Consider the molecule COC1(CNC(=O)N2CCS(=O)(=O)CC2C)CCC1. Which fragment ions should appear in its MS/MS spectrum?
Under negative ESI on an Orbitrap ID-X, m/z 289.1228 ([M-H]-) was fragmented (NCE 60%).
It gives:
Strong at m/z 63.9623 [O2S-].
Medium at m/z 78.9859 [CH3O2S-], 64.9701 [HO2S-], 56.0504 [C3H6N-], 41.9984 [CNO-].
